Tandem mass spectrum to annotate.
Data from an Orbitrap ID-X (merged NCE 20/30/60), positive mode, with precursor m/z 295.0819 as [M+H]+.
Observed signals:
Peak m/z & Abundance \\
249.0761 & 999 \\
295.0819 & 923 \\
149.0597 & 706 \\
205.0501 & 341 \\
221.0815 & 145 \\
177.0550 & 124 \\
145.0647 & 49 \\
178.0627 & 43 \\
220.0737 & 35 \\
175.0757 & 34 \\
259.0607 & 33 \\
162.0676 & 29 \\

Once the [M+H]+ adduct is accounted for, M = 295.0819 - 1.0073 = 294.0746 Da.
Accurate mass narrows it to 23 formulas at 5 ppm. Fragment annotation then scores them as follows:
C11H14F3N2O2P +0.4 ppm, 73%
C10H10F4N4O2 +2.2 ppm, 72%
C14H14O7 +2.3 ppm, 99%
C12H16F2O4S +3.0 ppm, 71%
m/z 205.0501 fits C14H14O7 (as C11H9O4+) and rules out C11H14F3N2O2P.
The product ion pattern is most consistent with C14H14O7 (mass error +2.3 ppm, RDBE 8).
Which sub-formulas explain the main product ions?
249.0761 C13H13O5+, loss of formic acid (or H2O + CO) (CH2O2)
221.0815 C12H13O4+, loss of C2H2O3
205.0501 C11H9O4+, loss of C3H6O3
177.0550 C10H9O3+, loss of C4H6O4
149.0597 C9H9O2+, loss of C5H6O5
Observed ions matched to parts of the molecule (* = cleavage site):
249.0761 *C(O)Cc1cc2cc(OC)cc(OC)c2c(=O)o1
221.0815 *Cc1cc2cc(OC)cc(OC)c2c(=O)o1
205.0501 *c1cc2cc(OC)cc(OC)c2c(=O)o1
Chemical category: Isocoumarins and derivatives
These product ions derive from c1c(CC(O)C(=O)O)oc(=O)c2c(OC)cc(OC)cc12, molecular formula C14H14O7.
